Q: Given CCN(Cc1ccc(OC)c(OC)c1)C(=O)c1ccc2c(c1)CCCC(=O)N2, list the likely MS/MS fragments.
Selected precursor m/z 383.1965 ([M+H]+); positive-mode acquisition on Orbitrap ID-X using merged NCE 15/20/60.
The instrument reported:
```
'151.075': 100 (C9H11O2+)
'188.071': 11 (C11H10NO2+)
'107.049': 10 (C7H7O+)
'108.057': 6 (C7H8O+)
'91.054': 3 (C7H7+)
'135.044': 3 (C8H7O2+)
'136.052': 3 (C8H8O2+)
```
